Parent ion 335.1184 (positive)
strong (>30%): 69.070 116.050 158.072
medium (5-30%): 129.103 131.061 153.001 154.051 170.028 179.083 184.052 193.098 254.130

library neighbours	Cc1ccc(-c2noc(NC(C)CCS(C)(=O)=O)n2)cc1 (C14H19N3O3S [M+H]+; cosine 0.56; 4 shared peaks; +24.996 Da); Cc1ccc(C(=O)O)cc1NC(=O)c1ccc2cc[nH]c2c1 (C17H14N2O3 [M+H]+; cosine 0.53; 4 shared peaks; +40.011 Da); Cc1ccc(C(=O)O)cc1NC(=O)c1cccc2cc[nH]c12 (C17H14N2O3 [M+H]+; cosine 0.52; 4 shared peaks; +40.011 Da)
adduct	[M+H]+
formula	C15H18N4O3S
fragments	254.130 C15H16N3O+; 158.072 C9H8N3+; 69.070 C5H9+
smiles	S(N)(=O)(=O)c1cccc(Cc2noc(C(C#N)(CC)CC)n2)c1
instrument	Orbitrap ID-X
collision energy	NCE 30
